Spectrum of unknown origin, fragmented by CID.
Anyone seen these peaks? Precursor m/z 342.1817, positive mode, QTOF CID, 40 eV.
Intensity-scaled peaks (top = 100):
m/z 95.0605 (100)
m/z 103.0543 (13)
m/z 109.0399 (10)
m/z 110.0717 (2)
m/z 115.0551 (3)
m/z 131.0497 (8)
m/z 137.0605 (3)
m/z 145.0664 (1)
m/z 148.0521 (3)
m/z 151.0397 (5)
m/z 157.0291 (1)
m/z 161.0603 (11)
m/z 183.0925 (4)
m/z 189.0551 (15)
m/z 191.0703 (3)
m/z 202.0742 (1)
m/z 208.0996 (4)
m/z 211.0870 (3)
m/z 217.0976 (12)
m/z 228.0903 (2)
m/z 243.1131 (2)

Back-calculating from [M+H]+, 342.1817 - 1.0073 yields a neutral mass of 341.1744 Da.
Note: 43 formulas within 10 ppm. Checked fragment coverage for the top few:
C12H23N9OS -0.6 ppm, 96%
C19H23N3O3 +1.4 ppm, 100%
C14H24ClN7O +3.9 ppm, 95%
C13H24N7O2P +4.4 ppm, 94%
C12H20FN9O2 +5.9 ppm, 95%
Selected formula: C19H23N3O3 (error +1.4 ppm, RDBE 10).
Peak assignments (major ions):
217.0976 C12H13N2O2+, loss of C7H11NO
189.0551 C11H9O3+, loss of C8H15N3
161.0603 C10H9O2+, loss of C9H15N3O
103.0543 C8H7+, loss of C11H17N3O3
95.0605 C5H7N2+, loss of C14H17NO3
Cleavage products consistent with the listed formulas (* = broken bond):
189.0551 *C(=O)C1=Cc2cccc(OC)c2OC1
161.0603 *C1=Cc2cccc(OC)c2OC1
95.0605 *Cc1cnn(C)c1
Best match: COc1cccc2c1OCC(C(=O)N(Cc1cnn(C)c1)C(C)C)=C2 [C19H23N3O3]
